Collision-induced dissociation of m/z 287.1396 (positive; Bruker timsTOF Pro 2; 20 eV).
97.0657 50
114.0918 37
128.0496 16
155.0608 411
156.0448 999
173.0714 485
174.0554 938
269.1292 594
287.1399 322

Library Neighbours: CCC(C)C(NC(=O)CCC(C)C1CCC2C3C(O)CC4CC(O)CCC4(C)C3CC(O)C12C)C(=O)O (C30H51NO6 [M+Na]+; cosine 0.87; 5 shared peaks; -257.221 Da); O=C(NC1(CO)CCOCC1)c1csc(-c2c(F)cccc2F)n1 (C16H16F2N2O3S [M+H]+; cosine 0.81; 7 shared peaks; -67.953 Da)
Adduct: [M+H]+
Formula: C16H18N2O3
Fragments: 269.1292 C16H17N2O2+, 173.0714 C10H9N2O+, 156.0448 C10H6NO+, 155.0608 C10H7N2+, 97.0657 C6H9O+
Smiles: O=C(NC1(CO)CCOCC1)c1cccc2cccnc12
